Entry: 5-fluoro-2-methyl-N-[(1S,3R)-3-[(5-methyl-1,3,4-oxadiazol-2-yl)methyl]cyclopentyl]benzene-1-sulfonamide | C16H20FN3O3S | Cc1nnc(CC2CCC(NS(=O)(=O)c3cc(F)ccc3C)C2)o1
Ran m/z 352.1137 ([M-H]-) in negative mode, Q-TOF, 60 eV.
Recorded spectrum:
63.962 3 O2S-
89.039 3 C7H5-
105.036 3
109.046 100 C7H6F-
123.093 15
124.057 31
125.042 10
154.997 9 C7H4FOS-
173.006 37
188.019 40 C7H7FNO2S-
295.091 8
